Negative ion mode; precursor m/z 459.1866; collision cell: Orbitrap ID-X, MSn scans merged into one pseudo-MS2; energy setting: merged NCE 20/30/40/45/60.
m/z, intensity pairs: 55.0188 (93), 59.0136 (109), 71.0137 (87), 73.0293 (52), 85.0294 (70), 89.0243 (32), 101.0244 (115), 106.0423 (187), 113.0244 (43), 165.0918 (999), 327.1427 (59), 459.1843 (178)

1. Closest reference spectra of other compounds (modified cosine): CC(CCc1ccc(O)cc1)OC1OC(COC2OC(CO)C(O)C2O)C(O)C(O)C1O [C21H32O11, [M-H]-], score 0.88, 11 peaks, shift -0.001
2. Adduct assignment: [M-H]-
3. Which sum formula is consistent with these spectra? C21H32O11
4. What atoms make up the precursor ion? C21H31O11-
5. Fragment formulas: 165.0918 C10H13O2-; 106.0423 C7H6O-; 101.0244 C4H5O3-; 59.0136 C2H3O2-; 55.0188 C3H3O-
6. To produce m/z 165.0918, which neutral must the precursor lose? C11H18O9
7. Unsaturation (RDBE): 6
8. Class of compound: Fatty Acyls / Fatty acyl glycosides
9. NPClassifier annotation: Shikimates and Phenylpropanoids / Phenylethanoids (C6-C2) / Phenylethanoids
10. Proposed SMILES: CC(CCc1ccc(O)cc1)OC1OC(COC2OCC(O)(CO)C2O)C(O)C(O)C1O
11. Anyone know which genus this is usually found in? Betula
